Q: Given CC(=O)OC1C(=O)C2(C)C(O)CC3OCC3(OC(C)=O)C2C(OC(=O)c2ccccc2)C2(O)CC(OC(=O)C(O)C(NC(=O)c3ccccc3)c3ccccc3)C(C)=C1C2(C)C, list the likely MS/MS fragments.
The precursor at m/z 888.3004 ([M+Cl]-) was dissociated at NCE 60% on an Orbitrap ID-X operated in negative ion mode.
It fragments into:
121.0288 ... 100 [C7H5O2-], 165.0912 ... 10, 319.1539 ... 46 [C18H23O5-]
